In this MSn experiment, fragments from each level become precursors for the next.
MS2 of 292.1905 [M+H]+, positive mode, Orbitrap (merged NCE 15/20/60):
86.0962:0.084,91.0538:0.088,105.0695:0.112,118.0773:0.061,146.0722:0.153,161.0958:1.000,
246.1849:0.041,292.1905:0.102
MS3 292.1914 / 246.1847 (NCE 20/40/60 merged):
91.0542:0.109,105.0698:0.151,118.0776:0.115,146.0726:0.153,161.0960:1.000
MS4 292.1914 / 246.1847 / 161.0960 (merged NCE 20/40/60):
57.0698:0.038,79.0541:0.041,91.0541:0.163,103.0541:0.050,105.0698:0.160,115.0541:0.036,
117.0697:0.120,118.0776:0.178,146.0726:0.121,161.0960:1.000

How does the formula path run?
C17H26NO3+, minus CH2O2 gives C16H24NO+, minus C5H11N gives C11H13O+
{"formula": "C17H25NO3", "smiles": "CC(C)CC(NC(=O)c1ccc(C(C)(C)C)cc1)C(=O)O"}
